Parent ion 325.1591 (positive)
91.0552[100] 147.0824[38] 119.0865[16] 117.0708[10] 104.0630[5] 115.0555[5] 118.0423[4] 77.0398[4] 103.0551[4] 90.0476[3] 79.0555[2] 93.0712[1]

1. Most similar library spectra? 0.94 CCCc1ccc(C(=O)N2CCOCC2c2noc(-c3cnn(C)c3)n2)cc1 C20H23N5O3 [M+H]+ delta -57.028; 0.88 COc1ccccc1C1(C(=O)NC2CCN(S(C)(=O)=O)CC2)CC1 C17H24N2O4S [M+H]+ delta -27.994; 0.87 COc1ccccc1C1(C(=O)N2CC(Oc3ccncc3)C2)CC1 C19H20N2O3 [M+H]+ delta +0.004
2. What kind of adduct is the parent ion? [M+H]+
3. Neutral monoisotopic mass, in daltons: 324.1508
4. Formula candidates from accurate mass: C16H24N2O3S (+3.3 ppm), C14H21FN6S (-4.4 ppm), C12H24N2O8 (-4.4 ppm), C10H25N6O2PS (+6.5 ppm); 38 CHNOPSFCl formulas within 10 ppm
5. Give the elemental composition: C16H24N2O3S
6. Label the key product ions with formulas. 119.0865 C9H11+; 117.0708 C9H9+; 115.0555 C9H7+; 104.0630 C8H8+; 91.0552 C7H7+
7. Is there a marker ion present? 91.0552 = benzyl/tropylium, 77.0398 = phenyl
8. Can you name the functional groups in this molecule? amide, sulfonamide, benzene ring, piperidine
9. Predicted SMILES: CCCc1ccc(C(=O)N2CCCC(S(=O)(=O)NC)C2)cc1
10. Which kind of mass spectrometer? Bruker timsTOF Pro 2
11. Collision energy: 60 eV
12. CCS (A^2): 176.3
